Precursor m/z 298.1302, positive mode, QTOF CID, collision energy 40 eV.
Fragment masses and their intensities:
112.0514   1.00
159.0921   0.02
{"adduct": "[M+H]+", "candidate_formulas": "C15H15N5O2 (+1.2 ppm), C12H19ClF3N3 (+3.2 ppm), C13H20N3O3P (-4.4 ppm), C10H15F4N5O (+5.6 ppm), C7H20ClN9S (-7.3 ppm); 25 CHNOPSFCl formulas within 10 ppm", "formula": "C15H15N5O2", "fragments": "112.0514 C4H6N3O+", "rdbe": "11", "smiles": "Cn1cnn(CC(=O)N(c2ccc(C#N)cc2)C2CC2)c1=O"}
